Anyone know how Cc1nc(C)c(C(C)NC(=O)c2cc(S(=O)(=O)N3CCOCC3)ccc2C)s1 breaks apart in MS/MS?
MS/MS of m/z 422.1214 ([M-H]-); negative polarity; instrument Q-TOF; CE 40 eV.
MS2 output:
**W (0-5%)** 112.023 [C5H6NS-]; 64.970 [HO2S-]
**M (5-30%)** 140.018 [C6H6NOS-]; 240.070 [C11H14NO3S-]; 309.093 [C14H17N2O4S-]; 70.996
**S (30-100%)** 150.023 [C4H8NO3S-]
Collision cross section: 201.5
